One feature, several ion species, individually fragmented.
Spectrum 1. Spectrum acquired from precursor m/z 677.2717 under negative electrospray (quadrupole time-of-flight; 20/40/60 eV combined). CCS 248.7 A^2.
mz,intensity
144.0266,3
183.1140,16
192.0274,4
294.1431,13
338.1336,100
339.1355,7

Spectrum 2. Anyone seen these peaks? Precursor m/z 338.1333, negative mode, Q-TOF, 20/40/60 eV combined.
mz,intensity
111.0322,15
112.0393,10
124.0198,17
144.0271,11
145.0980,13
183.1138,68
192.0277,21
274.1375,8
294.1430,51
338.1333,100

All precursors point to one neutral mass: 339.1395 from 677.2717 as [2M-H]-; 339.1406 from 338.1333 as [M-H]-.
{"formula": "C13H20F3N3O4", "fragments": "from the [2M-H]- precursor, 338.1336 C13H19F3N3O4-; 294.1431 C12H19F3N3O2-; 183.1140 C9H15N2O2-", "smiles": "CN(C)CCN(CC(=O)O)C(=O)C1CC(=O)N(CC(F)(F)F)C1"}
